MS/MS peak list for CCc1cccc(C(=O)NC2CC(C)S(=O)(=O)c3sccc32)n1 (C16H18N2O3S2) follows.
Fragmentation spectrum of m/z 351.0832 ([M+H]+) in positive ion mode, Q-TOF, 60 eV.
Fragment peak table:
135.027 100 C8H7S+
106.066 36 C7H8N+
91.055 30 C7H7+
139.975 21 C6H4S2+
79.055 19
97.011 18 C5H5S+
77.039 12 C6H5+
121.011 6
103.055 6
122.019 4
156.978 3 C6H5OS2+
104.062 2
CCS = 180.1
